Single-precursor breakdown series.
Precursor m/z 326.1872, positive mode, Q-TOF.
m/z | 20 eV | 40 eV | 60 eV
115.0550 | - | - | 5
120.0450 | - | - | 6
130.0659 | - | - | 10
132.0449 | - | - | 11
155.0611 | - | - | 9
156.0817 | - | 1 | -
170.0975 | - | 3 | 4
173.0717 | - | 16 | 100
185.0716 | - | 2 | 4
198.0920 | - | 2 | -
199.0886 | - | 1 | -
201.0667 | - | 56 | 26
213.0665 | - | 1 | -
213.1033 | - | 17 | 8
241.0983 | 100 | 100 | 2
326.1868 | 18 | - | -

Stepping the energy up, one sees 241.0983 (C14H13N2O2+) lose its lead to 173.0717 (C10H9N2O+).
Adduct:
[M+H]+
Write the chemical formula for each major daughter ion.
241.0983 C14H13N2O2+, 213.1033 C13H13N2O+, 201.0667 C11H9N2O2+, 173.0717 C10H9N2O+
What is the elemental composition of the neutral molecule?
C19H23N3O2
Connectivity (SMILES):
CC1(C)CCN1C(=O)CCc1nc2ccccc2c(=O)n1C1CC1
